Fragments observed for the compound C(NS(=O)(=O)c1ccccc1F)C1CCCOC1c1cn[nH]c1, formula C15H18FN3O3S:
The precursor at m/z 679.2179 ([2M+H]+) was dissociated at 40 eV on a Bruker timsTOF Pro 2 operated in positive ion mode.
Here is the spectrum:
85.065:10[C5H9O+] 121.077:6 147.090:2[C9H11N2+] 147.094:3 153.103:100[C8H13N2O+] 165.103:40[C9H13N2O+] 188.018:54[C7H7FNO2S+] 340.113:98[C15H19FN3O3S+]
Collision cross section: 256.0
